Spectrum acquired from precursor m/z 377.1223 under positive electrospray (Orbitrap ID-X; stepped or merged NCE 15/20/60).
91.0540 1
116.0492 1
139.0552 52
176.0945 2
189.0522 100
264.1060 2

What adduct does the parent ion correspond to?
[M+H]+
Candidate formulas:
C11H24N2O10S (-0.4 ppm), C18H15F3N4O2 (+0.8 ppm), C19H20O8 (-2.1 ppm), C12H25FN2O6S2 (+3.2 ppm), C11H12F4N10O (+4.9 ppm); 67 CHNOPSFCl formulas within 5 ppm
Formula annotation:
C18H15F3N4O2
Which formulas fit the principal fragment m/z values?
189.0522 C9H8F3O+
Product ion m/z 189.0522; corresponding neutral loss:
C9H8N4O
Proposed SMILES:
c1(C(NC(=O)c2cn(-c3ccccc3)nn2)C(F)(F)F)ccc(OC)cc1
